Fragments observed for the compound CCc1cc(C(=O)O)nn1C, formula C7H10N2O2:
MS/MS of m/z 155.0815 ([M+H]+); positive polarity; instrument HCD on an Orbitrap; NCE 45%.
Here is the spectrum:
42.0337:14 54.0336:14 68.0492:8 81.0445:20[C4H5N2+] 94.0523:6[C5H6N2+] 137.0709:54[C7H9N2O+] 140.0580:9[C6H8N2O2+] 155.0815:100[C7H11N2O2+]
